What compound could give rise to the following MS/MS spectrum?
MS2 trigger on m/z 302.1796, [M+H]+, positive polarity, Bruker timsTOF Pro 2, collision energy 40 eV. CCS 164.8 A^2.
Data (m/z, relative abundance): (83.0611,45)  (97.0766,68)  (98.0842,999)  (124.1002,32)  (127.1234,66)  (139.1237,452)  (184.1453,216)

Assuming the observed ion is [M+H]+, M is 302.1796 - 1.0073 = 301.1723 Da.
Elemental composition C13H21F2N5O (+3.0 ppm, RDBE 5), picked from 12 formulas within 10 ppm.
Peak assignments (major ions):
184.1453 C9H18N3O+, loss of C4H4F2N2
139.1237 C8H15N2+, loss of C5H7F2N3O
127.1234 C7H15N2+, loss of C6H7F2N3O
98.0842 C5H10N2+, loss of C8H12F2N3O
97.0766 C5H9N2+, loss of C8H13F2N3O
Putative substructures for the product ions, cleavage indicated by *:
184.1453 *CN1CCN(C(CC)C(N)=O)CC1
139.1237 *CN1CCN(C(*)CC)CC1
127.1234 *C(CC)N1CCN(*)CC1
98.0842 *CN1CCN(*)CC1
This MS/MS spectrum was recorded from CCC(C(N)=O)N1CCN(Cc2nccn2C(F)F)CC1, which has the formula C13H21F2N5O.
